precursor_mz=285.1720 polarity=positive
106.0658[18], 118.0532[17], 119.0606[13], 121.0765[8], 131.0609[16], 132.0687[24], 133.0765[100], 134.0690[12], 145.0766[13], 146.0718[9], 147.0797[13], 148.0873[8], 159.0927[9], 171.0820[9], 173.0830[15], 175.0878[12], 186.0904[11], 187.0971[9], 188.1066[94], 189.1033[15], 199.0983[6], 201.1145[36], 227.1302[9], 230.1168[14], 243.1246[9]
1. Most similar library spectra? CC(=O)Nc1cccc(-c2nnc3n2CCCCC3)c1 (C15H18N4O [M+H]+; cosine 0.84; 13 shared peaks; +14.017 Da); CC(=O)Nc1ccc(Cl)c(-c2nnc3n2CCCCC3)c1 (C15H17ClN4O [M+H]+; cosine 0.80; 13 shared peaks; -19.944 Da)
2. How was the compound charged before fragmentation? [M+H]+
3. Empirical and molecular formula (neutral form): C16H20N4O
4. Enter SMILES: CC(=O)Nc1cc(-c2nnc3n2CCCCC3)ccc1C
5. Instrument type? Bruker timsTOF Pro 2
6. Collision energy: 60 eV
